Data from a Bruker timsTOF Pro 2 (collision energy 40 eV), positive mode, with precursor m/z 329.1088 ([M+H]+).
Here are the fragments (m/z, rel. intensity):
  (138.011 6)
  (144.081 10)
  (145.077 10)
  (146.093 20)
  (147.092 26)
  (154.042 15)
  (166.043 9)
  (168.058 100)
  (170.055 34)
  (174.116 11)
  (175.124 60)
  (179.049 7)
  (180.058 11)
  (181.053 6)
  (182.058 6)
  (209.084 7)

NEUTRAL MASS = 328.1012
FORMULA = C15H21ClN2O2S
SMILES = CC1(S(=O)(=O)N2CCCN(c3ccccc3Cl)CC2)CC1
